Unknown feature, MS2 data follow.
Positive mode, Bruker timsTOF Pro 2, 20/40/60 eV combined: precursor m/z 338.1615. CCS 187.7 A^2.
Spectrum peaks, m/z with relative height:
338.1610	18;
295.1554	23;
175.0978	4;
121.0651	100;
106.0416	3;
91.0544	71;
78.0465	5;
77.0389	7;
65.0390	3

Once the [M+H]+ adduct is accounted for, M = 338.1615 - 1.0073 = 337.1542 Da.
formula_candidates=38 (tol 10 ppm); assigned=C18H19N5O2; error=+1.0 ppm; rdbe=12
Fragment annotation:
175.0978 C9H11N4+, loss of C9H9NO2
121.0651 C8H9O+, loss of C10H11N5O
91.0544 C7H7+, loss of C11H13N5O2; benzyl/tropylium
78.0465 C6H6+, loss of C12H14N5O2
77.0389 C6H5+, loss of C12H15N5O2; phenyl
Structural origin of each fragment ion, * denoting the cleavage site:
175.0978 *Nc1ncn(Cc2ccccc2)n1
121.0651 *Cc1cccc(OC)c1
91.0544 *Cc1ccccc1
78.0465 *c1ccccc1
Final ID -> COc1cccc(CNC(=O)Nc2ncn(Cc3ccccc3)n2)c1 | C18H19N5O2
